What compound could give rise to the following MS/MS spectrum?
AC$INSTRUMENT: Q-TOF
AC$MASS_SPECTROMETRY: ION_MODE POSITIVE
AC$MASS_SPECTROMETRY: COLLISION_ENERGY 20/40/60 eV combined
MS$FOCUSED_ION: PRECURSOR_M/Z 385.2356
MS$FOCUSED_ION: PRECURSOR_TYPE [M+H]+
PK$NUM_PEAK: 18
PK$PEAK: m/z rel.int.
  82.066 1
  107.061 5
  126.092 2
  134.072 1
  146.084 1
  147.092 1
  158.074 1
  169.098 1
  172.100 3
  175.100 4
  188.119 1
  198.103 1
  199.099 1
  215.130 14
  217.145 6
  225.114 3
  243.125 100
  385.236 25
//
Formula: C20H28N6O2
Smiles: Cc1cc(C)nc(-n2cc(C(=O)N3CCCC(CC(N)=O)C3)c(C(C)C)n2)n1
